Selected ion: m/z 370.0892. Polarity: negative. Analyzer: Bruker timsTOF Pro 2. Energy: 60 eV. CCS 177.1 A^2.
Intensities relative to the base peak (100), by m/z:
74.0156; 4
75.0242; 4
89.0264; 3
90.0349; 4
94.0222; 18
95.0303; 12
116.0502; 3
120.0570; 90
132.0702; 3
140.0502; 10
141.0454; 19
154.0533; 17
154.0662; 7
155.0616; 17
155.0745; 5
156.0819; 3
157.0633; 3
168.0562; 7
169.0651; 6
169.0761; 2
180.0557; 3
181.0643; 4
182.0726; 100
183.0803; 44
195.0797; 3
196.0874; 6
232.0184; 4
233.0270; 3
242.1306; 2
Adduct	[M-H]-
Formula	C15H18FN3O5S
Groups	carboxylic acid, methoxy, aniline nitrogen, sulfonamide, benzene ring, pyrazole, aryl fluoride
Smiles	COCCn1nc(C)c(NS(=O)(=O)c2ccc(C(=O)O)cc2F)c1C
